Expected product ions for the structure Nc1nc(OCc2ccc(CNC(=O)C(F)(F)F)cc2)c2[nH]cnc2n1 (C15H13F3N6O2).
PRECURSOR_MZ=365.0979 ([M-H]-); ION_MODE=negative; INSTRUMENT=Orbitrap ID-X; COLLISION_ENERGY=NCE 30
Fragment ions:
68.9956 111 CF3-
106.0284 32 C4H2N4-
112.0016 22 C2HF3NO-
133.0156 23 C5HN4O-
149.0342 999 C5H3N5O-
150.0421 285 C5H4N5O-
252.0884 166 C13H10N5O-
295.0938 189 C14H11N6O2-
322.0907 68 C14H11F3N5O-
365.0964 31 C15H12F3N6O2-
